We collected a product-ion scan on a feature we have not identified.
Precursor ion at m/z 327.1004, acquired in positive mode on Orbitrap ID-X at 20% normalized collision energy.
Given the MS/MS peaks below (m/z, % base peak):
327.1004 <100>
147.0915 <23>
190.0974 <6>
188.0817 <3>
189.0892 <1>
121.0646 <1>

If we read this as [M+H]+, the neutral should be 327.1004 - 1.0073 = 326.0931 Da.
Exam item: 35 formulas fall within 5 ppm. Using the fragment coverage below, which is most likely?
C16H15N4O2P -0.4 ppm, 100%
C17H15ClN4O -1.0 ppm, 100%
C15H11FN6O2 +1.1 ppm, 100%
C12H12F2N6O3 -2.4 ppm, 100%
C12H15ClF4N4 +3.0 ppm, 100%
C17H15ClN4O and C16H15N4O2P tie on the fragments. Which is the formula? C17H15ClN4O (-1.0 ppm, RDBE 12).
Product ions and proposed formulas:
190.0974 C10H12N3O+, loss of C7H4ClN
188.0817 C10H10N3O+, loss of C7H6ClN
147.0915 C9H11N2+, loss of C8H5ClN2O
Substructure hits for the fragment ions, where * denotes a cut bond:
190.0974 *NC(=O)c1c(C)nc2cc(C)ccn12
188.0817 *NC(=O)c1c(C)nc2cc(C)ccn12
147.0915 *c1c(C)nc2cc(C)ccn12
ID: Cc1ccn2c(C(=O)NN=Cc3ccc(Cl)cc3)c(C)nc2c1  FORMULA: C17H15ClN4O
